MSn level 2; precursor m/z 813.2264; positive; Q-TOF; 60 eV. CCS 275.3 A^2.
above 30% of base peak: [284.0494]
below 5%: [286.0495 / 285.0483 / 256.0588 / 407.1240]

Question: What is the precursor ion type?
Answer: [2M+H]+
Question: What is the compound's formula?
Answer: C21H18N4O3S
Question: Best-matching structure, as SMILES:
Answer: COc1ccc(NC(=O)c2ccc(NCc3cc(=O)n4ccsc4n3)cc2)cc1
